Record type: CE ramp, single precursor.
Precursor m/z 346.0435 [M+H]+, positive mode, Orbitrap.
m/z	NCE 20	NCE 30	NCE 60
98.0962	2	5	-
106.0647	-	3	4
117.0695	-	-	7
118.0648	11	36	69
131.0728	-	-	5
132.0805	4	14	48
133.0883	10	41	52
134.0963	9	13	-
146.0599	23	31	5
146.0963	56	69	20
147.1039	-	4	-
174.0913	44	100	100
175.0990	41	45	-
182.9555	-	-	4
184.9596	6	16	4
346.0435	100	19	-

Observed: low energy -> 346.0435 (C17H17BrNO2+) base peak; high energy -> 174.0913 (C11H12NO+) base peak.
1. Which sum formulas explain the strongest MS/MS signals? 184.9596 C7H6BrO+; 175.0990 C11H13NO+; 174.0913 C11H12NO+; 146.0963 C10H12N+; 146.0599 C9H8NO+; 134.0963 C9H12N+; 133.0883 C9H11N+; 132.0805 C9H10N+
2. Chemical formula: C17H16BrNO2
3. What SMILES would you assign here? O=C(COc1ccc(Br)cc1)N1CCCc2ccccc21
